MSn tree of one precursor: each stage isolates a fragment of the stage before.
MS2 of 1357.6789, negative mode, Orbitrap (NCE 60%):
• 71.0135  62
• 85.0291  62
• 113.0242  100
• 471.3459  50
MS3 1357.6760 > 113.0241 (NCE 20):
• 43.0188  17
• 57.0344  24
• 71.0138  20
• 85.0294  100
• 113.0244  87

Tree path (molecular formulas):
C67H105O28- -(C62H100O25)-> C5H5O3-
Which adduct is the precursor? [M-H]-
Predicted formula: C67H106O28
Please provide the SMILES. C=CC(C)(O)CCC=C(C)C(=O)OC1CC2(C(=O)O)CCC3(C)C(=CCC4C5(C)CCC(OC6OC(COC7OCC(O)C(O)C7O)C(O)C(OC7OCC(O)C(O)C7O)C6OC6OC(CO)C(O)C(O)C6OC6OCC(O)C(O)C6O)C(C)(C)C5CCC43C)C2CC1(C)C
